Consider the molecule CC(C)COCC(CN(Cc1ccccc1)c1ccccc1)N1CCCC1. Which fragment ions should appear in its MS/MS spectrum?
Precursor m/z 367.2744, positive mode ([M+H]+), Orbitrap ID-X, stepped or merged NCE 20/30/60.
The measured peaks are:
High (above 30% of base peak):
84.0806 [C5H10N+] / 184.1699 [C11H22NO+]
Mid (5-30%):
91.0541 [C7H7+] / 196.1123 [C14H14N+]
Low (below 5%):
110.0964 [C7H12N+] / 367.2758 [C24H35N2O+]
